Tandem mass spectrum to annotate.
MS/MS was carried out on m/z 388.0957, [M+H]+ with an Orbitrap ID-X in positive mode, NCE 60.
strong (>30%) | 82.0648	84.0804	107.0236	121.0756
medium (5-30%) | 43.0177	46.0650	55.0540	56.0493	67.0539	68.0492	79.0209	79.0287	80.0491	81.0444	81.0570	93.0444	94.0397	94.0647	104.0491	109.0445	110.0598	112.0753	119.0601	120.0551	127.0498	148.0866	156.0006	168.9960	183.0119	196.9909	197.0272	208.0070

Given [M+H]+, one obtains M = 388.0957 - 1.0073 = 387.0884 Da.
Even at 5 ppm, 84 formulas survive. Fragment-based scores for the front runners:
C15H15F2N3O7 +1.6 ppm, 99%
C13H17F4N3O4S +2.2 ppm, 100%
C18H15ClFN5O2 -3.6 ppm, 99%
Same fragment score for C18H15ClFN5O2 and C13H17F4N3O4S; reported formula C18H15ClFN5O2 (error -3.6 ppm, RDBE 13).
MS2 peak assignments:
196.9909 C8H3ClFN2O+, loss of C10H13N3O
168.9960 C7H3ClFN2+, loss of C11H13N3O2
121.0756 C7H9N2+, loss of C11H7ClFN3O2
107.0236 C5H3N2O+, loss of C13H13ClFN3O
84.0804 C5H10N+, loss of C13H6ClFN4O2; tetrahydropyridinium (piperidine type)
82.0648 C5H8N+, loss of C13H8ClFN4O2
80.0491 C5H6N+, loss of C13H10ClFN4O2
79.0287 C4H3N2+, loss of C14H13ClFN3O2
55.0540 C4H7+, loss of C14H9ClFN5O2
Confirmed: Cc1nc(C#N)c(N2CCC(c3nc(-c4ccc(Cl)cc4F)no3)CC2)o1 (C18H15ClFN5O2).
